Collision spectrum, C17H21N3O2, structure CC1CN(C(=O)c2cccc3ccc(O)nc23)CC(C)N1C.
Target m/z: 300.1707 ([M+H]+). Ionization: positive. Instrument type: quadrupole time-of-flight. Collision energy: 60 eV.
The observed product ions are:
strong (>30%): 89.039 116.050
medium (5-30%): 144.045 172.040
Collision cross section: 165.4
